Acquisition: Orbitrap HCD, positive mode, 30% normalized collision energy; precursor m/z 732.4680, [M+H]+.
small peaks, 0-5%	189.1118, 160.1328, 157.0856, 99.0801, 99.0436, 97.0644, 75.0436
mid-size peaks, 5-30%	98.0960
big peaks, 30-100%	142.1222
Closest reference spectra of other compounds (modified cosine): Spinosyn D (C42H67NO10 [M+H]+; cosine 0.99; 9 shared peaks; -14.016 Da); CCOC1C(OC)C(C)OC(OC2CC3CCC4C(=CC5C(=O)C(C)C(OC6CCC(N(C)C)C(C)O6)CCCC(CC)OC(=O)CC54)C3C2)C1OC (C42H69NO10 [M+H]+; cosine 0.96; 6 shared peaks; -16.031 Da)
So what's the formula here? C41H65NO10
Annotate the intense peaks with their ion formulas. 189.1118 C9H17O4+, 142.1222 C8H16NO+, 98.0960 C6H12N+
Which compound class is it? Organic oxygen compounds > Organooxygen compounds
Functional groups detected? lactone; ketone; methoxy; tertiary amine
Top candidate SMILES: CCC1CCCC(OC2CCC(N(C)C)C(C)O2)C(C)C(=O)C2=CC3C(C=CC4CC(OC5OC(C)C(OC)C(OC)C5OC)CC43)C2CC(=O)O1
Putative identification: Spinosyn A
